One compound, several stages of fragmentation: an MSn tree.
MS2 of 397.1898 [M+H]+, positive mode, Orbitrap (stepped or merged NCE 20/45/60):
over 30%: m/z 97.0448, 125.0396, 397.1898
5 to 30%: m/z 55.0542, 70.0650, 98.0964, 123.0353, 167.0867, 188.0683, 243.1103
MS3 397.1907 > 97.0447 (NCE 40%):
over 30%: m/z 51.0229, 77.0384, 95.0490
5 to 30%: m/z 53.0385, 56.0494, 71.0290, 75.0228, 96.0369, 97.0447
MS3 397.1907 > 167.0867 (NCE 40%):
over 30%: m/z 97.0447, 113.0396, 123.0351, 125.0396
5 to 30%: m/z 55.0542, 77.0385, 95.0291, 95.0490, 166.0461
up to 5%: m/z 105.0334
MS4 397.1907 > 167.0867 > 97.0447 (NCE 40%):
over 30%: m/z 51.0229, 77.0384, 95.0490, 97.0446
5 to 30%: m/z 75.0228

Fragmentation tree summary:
C21H25F4N2O+ -(C15H19F3N2O)-> C6H6F+
C21H25F4N2O+ -(C11H13F3N2)-> C10H12FO+ -(C4H6O)-> C6H6F+
FORMULA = C21H24F4N2O
SMILES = Fc1ccc(OCCCCN2CCN(c3cccc(C(F)(F)F)c3)CC2)cc1
